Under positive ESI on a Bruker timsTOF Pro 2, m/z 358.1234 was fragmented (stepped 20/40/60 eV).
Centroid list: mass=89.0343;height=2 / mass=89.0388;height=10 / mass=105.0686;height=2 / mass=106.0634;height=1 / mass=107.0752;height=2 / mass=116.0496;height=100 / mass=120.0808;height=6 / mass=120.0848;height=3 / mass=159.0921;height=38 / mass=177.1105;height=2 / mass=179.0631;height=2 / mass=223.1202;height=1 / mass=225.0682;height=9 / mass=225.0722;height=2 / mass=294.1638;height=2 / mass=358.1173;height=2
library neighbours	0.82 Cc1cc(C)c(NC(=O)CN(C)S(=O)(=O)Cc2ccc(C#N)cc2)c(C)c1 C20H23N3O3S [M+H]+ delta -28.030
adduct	[M+H]+
candidate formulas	C16H16FN7S (-3.0 ppm), C12H18F3N3O6 (+3.8 ppm), C18H19N3O3S (+4.0 ppm), C16H21FNO5P (+5.6 ppm), C8H20F4N5O4P (-7.8 ppm); 82 CHNOPSFCl formulas within 10 ppm
formula	C18H19N3O3S
fragments	225.0682 C10H13N2O2S+, 159.0921 C10H11N2+, 120.0808 C8H10N+, 116.0496 C8H6N+, 89.0388 C7H5+
groups	amide, nitrile, sulfonamide, benzene ring
smiles	Cc1ccccc1NC(=O)CN(C)S(=O)(=O)Cc1ccc(C#N)cc1
